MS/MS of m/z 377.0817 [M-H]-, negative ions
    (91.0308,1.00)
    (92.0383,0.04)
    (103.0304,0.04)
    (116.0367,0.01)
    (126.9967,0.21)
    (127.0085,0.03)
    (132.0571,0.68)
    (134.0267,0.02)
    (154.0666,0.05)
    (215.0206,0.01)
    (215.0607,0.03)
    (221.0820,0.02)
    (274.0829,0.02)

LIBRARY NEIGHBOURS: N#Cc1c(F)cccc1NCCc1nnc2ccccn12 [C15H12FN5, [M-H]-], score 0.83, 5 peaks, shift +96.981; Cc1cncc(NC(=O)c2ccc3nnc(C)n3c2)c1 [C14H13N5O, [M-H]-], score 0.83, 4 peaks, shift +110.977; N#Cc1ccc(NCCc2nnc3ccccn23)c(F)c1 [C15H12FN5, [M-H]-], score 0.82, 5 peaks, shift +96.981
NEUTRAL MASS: 378.0884
CANDIDATE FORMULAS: C20H15ClN4O2 (+1.6 ppm), C16H8F2N10 (-3.1 ppm), C15H15ClF4N4O (+5.1 ppm), C13H12ClFN10O (+5.7 ppm); 163 CHNOPSFCl formulas within 10 ppm
FORMULA: C20H15ClN4O2
SMILES: Cc1nnc2ccc(C(=O)Nc3ccccc3Oc3ccccc3Cl)cn12
INSTRUMENT: Bruker timsTOF Pro 2
COLLISION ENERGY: 60 eV
CCS: 185.5
